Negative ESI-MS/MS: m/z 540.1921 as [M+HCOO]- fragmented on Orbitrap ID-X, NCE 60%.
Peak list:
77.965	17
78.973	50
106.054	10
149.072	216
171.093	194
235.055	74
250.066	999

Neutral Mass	495.1940
Precursor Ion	C26H30N5O6S-
Fragments	171.093 C11H11N2-; 149.072 C8H9N2O-; 78.973 HNO2S-
Formula	C25H29N5O4S
Rdbe	14
Groups	amide, sulfonamide, benzene ring, piperidine, pyrazole
Smiles	CC(=O)Nc1ccc(NC(=O)C2CCN(S(=O)(=O)c3c(C)nn(-c4ccccc4)c3C)CC2)cc1
Name	1-[(3,5-DIMETHYL-1-PHENYL-1H-PYRAZOL-4-YL)SULFONYL]-N-(4-ACETAMIDOPHENYL)PIPERIDINE-4-CARBOXAMIDE
